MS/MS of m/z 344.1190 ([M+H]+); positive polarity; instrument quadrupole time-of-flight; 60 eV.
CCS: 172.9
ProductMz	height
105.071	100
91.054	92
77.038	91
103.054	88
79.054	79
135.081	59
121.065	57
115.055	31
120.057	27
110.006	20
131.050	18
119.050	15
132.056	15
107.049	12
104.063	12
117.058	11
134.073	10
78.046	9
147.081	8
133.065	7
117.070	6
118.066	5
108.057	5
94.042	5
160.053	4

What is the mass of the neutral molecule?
343.1103
Parent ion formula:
C16H18N5O2S+
For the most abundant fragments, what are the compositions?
135.081 C9H11O+, 121.065 C8H9O+, 115.055 C9H7+, 105.071 C8H9+, 103.054 C8H7+, 91.054 C7H7+, 79.054 C6H7+, 77.038 C6H5+
Q: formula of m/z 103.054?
C8H7+
Determine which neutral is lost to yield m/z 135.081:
C7H7N5OS
Notable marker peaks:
121.065 = methoxybenzyl; 107.049 = hydroxybenzyl; 91.054 = benzyl/tropylium; 77.038 = phenyl
Chemical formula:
C16H17N5O2S
Degree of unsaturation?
11
Q: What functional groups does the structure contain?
amide; methoxy; benzene ring; thiophene
Structure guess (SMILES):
COc1ccc(CCNC(=O)Cn2nnc(-c3cccs3)n2)cc1
